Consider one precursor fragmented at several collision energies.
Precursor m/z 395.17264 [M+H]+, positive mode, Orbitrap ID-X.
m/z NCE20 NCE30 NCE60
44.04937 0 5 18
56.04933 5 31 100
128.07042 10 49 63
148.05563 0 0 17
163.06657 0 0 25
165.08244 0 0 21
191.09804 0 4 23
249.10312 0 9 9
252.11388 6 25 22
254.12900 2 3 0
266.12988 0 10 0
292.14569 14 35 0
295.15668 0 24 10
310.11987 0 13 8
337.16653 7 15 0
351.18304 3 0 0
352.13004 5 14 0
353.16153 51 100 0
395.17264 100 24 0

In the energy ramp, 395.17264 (C18H24FN4O5+) starts as the base peak and 56.04933 (C3H6N+) ends as it.
fragments	353.16153 C16H22FN4O4+, 352.13004 C16H19FN3O5+, 337.16653 C16H22FN4O3+, 310.11987 C14H17FN3O4+, 295.15668 C14H20FN4O2+, 292.14569 C15H19FN3O2+, 252.11388 C12H15FN3O2+, 191.09804 C11H12FN2+
formula	C18H23FN4O5
smiles	CC(=O)NCC1CN(c2ccc(N3CCN(C(=O)CO)CC3)c(F)c2)C(=O)O1
name	Eperezolid
